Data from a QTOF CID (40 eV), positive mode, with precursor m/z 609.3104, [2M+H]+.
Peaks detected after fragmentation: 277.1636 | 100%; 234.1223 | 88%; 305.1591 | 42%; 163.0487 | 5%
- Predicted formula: C13H19F3N4O
- Annotated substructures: lactam, tertiary amine, pyrazole, trifluoromethyl
- Putative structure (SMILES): CCC1C(=O)NCCCN1Cc1cc(C(F)(F)F)nn1C
- Compound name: (3S)-3-ethyl-4-{[1-methyl-3-(trifluoromethyl)-1H-pyrazol-5-yl]methyl}-1,4-diazepan-2-one
